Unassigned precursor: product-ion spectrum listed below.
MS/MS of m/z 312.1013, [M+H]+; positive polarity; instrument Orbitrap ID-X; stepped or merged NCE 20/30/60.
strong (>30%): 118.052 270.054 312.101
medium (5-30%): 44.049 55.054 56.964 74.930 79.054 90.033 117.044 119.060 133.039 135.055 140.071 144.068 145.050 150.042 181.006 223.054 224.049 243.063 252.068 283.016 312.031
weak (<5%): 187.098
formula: C13H17N3O4S
smiles: CC(NS(=O)(=O)c1ccc2c(cnn2C(C)C)c1)C(=O)O
